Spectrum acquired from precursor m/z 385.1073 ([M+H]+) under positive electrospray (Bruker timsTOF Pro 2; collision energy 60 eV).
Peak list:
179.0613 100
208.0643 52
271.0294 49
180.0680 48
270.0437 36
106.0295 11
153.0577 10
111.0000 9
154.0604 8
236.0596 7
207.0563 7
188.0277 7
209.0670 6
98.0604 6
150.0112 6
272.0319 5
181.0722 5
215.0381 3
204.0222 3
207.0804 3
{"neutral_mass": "384.0989", "formula": "C19H17ClN4O3", "fragments": "270.0437 C14H9ClN3O+, 179.0613 C12H7N2+, 111.0000 C6H4Cl+, 106.0295 C6H4NO+, 98.0604 C5H8NO+", "groups": "amide; lactam; benzene ring; furan; pyrazole; aryl chloride", "smiles": "O=C1CCN(C(=O)c2cc(-c3ccco3)n(-c3ccc(Cl)cc3)n2)CCN1"}
